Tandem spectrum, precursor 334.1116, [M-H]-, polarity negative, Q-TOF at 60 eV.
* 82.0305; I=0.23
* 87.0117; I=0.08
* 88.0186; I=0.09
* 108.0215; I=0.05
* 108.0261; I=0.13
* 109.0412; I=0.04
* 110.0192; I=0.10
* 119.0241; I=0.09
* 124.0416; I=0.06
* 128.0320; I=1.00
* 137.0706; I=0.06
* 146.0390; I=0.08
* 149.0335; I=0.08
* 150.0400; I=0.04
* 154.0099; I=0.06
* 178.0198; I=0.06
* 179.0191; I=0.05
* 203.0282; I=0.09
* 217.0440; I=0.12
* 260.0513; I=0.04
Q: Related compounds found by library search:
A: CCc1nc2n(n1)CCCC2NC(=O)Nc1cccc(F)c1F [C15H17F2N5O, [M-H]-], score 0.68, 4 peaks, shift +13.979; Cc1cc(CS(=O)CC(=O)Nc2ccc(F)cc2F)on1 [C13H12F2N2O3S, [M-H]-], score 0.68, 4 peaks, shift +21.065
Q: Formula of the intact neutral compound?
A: C15H15F2N5O2
Q: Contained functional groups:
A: amide, lactam, benzene ring, aryl fluoride
Q: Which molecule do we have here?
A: 1-(3,5-difluorophenyl)-N-(1,5-dimethyl-1H-1,2,3-triazol-4-yl)-5-oxopyrrolidine-3-carboxamide
Q: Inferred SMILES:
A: Cc1c(NC(=O)C2CC(=O)N(c3cc(F)cc(F)c3)C2)nnn1C
